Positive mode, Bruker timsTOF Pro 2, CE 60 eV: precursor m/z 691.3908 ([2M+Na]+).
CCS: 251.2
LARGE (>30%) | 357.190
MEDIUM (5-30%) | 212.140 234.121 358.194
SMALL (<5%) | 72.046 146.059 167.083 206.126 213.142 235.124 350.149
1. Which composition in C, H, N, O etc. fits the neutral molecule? C17H26N4O3
2. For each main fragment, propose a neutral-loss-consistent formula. 357.190 C17H26N4NaO3+, 234.121 C10H17N3NaO2+, 72.046 C3H6NO+
3. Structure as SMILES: CN(C)C(=O)N1CCN(C(=O)c2noc3c2CCCC3)C(C)(C)C1
